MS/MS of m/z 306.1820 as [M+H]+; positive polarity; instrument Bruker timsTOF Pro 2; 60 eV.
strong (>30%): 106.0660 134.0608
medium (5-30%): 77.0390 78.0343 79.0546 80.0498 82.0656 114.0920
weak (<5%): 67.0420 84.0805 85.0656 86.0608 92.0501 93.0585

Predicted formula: C16H23N3O3. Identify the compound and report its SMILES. CNC(=O)C1(COC)CCCN1C(=O)Cc1cccnc1C.
